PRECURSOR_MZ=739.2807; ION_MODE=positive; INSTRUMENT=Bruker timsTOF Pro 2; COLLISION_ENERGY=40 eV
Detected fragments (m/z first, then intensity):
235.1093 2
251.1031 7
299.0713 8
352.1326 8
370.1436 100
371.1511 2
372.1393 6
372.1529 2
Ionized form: [2M+H]+. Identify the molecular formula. C16H23N3O5S. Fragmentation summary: 352.1326 C16H22N3O4S+. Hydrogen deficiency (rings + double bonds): 7. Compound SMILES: CN1CCOC(C(=O)Nc2cc(S(=O)(=O)N3CCCC3)ccc2O)C1. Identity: N-[2-hydroxy-5-(pyrrolidine-1-sulfonyl)phenyl]-4-methylmorpholine-2-carboxamide.
